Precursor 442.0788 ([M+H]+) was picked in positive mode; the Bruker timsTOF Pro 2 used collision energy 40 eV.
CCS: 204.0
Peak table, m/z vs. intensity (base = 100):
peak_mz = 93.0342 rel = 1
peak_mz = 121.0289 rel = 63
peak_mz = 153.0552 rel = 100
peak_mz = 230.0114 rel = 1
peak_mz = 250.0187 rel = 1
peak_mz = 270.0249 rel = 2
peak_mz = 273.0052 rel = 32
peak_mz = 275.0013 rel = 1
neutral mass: 441.0703
precursor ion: C19H16ClF3N3O4+
fragments: 153.0552 C8H9O3+, 121.0289 C7H5O2+
formula: C19H15ClF3N3O4
groups: ester; amide; methoxy; benzene ring; furan; pyrazole; trifluoromethyl
smiles: COC(=O)c1cc(CNC(=O)c2cnn(-c3cccc(Cl)c3)c2C(F)(F)F)oc1C
